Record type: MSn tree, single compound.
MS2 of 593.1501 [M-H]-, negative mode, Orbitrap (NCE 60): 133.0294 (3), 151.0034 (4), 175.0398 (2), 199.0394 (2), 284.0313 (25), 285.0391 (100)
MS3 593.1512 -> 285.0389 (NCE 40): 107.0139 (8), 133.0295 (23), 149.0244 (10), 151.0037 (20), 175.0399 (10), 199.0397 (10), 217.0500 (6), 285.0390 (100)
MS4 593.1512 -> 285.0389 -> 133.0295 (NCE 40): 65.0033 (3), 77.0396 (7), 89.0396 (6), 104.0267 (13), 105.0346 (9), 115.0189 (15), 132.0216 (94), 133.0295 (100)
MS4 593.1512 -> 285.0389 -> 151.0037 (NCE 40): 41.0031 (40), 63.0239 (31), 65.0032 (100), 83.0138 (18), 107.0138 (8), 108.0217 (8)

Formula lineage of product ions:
C27H29O15- -(C12H20O9)-> C15H9O6- -(C7H4O4)-> C8H5O2-
{"formula": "C27H30O15", "smiles": "OC1C(O)C(C)OC(OCC2OC(Oc3cc(O)c4c(=O)cc(-c5ccc(O)c(O)c5)oc4c3)C(O)C(O)C2O)C1O", "name": "Luteolin 7-rutinoside", "reported_from": "Mentha x piperita, Cynara cardunculus, Trachycarpus wagnerianus, among others"}
